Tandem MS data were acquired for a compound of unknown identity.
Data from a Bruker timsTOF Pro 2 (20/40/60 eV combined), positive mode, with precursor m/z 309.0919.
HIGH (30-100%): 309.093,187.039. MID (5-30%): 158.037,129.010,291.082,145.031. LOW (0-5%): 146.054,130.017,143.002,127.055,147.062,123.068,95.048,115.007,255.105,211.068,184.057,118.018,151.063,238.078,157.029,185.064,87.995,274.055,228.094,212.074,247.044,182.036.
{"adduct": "[M+H]+", "neutral_losses": "H2O (water) to 291.082", "formula": "C14H14ClFN4O", "smiles": "Nc1ncnc(N2CC(O)CC2c2cccc(F)c2)c1Cl"}
